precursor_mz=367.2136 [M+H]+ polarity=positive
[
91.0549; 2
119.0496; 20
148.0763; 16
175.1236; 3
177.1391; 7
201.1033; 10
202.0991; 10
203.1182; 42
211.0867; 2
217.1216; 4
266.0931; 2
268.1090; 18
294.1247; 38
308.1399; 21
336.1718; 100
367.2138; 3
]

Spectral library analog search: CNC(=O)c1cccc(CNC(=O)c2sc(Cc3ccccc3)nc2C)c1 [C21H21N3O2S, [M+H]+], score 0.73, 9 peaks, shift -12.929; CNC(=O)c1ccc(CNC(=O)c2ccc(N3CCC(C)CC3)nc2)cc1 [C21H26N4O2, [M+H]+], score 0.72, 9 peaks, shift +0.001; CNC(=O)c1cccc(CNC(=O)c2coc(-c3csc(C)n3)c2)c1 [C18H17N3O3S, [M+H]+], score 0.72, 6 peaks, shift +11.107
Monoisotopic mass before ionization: 366.2056
From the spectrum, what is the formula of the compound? C21H26N4O2
Calculated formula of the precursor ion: C21H27N4O2+
Give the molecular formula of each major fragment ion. 336.1718 C20H22N3O2+, 294.1247 C17H16N3O2+, 203.1182 C12H15N2O+
Parent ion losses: CH5N (methylamine) to 336.1718
Give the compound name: N-{[3-(methylcarbamoyl)phenyl]methyl}-6-(4-methylpiperidin-1-yl)pyridine-3-carboxamide
Canonical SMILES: CNC(=O)c1cccc(CNC(=O)c2ccc(N3CCC(C)CC3)nc2)c1
Instrument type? Bruker timsTOF Pro 2
CE: 40 eV
CCS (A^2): 188.9
